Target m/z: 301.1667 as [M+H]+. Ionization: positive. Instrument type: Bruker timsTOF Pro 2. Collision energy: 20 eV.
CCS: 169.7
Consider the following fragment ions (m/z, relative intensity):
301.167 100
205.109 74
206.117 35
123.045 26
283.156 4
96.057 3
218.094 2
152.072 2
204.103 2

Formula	C16H20N4O2
Smiles	CCc1ccc(C(=O)N2CCC(Nc3cccnn3)CC2)o1
